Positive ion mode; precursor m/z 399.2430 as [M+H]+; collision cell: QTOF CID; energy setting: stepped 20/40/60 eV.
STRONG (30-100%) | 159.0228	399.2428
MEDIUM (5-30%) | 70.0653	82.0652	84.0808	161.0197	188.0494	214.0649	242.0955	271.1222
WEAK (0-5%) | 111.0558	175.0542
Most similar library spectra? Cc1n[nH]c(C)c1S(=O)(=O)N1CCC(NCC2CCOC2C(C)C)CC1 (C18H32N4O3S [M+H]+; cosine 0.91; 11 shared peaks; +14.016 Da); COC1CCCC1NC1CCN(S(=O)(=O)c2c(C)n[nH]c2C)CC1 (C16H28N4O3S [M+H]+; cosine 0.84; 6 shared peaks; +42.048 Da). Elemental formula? C19H34N4O3S. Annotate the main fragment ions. 271.1222 C11H19N4O2S+; 242.0955 C10H16N3O2S+; 84.0808 C5H10N+; 82.0652 C5H8N+; 70.0653 C4H8N+. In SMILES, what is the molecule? O1CCC(CNC2CCN(S(=O)(=O)c3c(C)n[nH]c3C)CC2)C1C(C)(C)C.
